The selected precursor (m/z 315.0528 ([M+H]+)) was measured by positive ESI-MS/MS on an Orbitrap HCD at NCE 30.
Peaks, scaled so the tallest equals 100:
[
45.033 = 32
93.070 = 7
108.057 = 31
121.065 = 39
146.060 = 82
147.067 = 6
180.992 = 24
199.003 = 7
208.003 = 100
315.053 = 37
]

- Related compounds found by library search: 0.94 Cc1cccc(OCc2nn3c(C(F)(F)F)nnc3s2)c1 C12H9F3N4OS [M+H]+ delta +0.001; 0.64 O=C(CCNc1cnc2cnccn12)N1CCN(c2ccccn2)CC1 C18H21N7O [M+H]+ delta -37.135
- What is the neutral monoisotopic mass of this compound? 314.0458
- Formula: C16H11ClN2O3
- Sum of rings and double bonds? 12
- Which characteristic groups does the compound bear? benzene ring; aryl chloride
- Write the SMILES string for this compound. C1COc2cc(-c3nnc(-c4cccc(Cl)c4)o3)ccc2O1
